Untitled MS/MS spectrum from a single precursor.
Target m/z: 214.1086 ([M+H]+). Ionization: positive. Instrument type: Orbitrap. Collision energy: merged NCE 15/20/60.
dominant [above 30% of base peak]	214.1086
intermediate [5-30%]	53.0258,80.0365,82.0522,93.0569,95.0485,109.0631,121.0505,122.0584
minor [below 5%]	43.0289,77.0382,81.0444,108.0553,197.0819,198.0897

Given [M+H]+, one obtains M = 214.1086 - 1.0073 = 213.1013 Da.
Candidate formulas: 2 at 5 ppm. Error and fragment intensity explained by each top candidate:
C7H16FNO5 +0.3 ppm, 4%
C11H11N5 -0.6 ppm, 92%
The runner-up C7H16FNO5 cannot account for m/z 122.0584, which C11H11N5 explains as C5H6N4+.
Fragment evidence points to C11H11N5; deviation -0.6 ppm, 9 rings plus double bonds.
Going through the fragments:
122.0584 C5H6N4+, loss of C6H6N
121.0505 C5H5N4+, loss of C6H7N
109.0631 C5H7N3+, loss of C6H5N2
108.0553 C5H6N3+, loss of C6H6N2
Fragments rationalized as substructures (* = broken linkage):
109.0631 *c1ccc(N)nc1N
108.0553 *c1ccc(N)nc1N
The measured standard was phenazopyridine (C11H11N5), SMILES Nc1ccc(N=Nc2ccccc2)c(N)n1.
Positional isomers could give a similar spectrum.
